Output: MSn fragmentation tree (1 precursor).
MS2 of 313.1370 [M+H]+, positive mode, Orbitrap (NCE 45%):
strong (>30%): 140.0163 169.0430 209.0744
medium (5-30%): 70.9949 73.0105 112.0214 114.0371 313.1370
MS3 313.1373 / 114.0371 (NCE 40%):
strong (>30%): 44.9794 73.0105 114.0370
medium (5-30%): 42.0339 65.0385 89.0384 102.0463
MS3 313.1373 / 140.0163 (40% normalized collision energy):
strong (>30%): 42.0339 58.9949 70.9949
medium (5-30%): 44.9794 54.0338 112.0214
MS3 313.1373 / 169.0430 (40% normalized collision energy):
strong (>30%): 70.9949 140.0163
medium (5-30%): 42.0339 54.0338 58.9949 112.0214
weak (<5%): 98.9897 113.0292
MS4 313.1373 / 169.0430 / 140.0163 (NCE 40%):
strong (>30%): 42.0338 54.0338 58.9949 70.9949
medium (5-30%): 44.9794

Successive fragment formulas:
C18H21N2OS+, minus C13H13NO gives C5H8NS+
C18H21N2OS+, minus C12H15N gives C6H6NOS+
C18H21N2OS+, minus C11H12 gives C7H9N2OS+, minus CH3N gives C6H6NOS+
- Proposed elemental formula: C18H20N2OS
- SMILES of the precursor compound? c1cccc(C2CC3(C2)CN(C(=O)c2sc(C)nc2C)C3)c1
- What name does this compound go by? 2-(2,4-dimethyl-1,3-thiazole-5-carbonyl)-6-phenyl-2-azaspiro[3.3]heptane
